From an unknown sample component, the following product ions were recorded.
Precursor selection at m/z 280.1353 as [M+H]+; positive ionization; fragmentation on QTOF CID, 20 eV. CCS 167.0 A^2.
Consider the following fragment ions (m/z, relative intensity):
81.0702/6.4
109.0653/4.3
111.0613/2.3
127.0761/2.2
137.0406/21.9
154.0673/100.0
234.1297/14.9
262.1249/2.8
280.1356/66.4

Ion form [M+H]+; neutral M computed as 280.1353 - 1.0073 = 279.1280.
Tolerance 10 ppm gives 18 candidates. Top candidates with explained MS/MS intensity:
C15H18FNO3 +3.4 ppm, 100%
C9H19FN5O2P +7.1 ppm, 86%
C8H15F2N7O2 +8.9 ppm, 86%
In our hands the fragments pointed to C15H18FNO3: +3.4 ppm, RDBE 7.
Consistent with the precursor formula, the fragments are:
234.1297 C14H17FNO+, loss of formic acid (or H2O + CO) (CH2O2)
154.0673 C8H9FNO+, loss of C7H10O2
137.0406 C8H6FO+, loss of C7H13NO2
109.0653 C7H9O+, loss of C8H10FNO2
81.0702 C6H9+, loss of C9H10FNO3
Conclusion: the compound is Cc1ccc(C(=O)NC2CCC(C(=O)O)CC2)c(F)c1, formula C15H18FNO3.
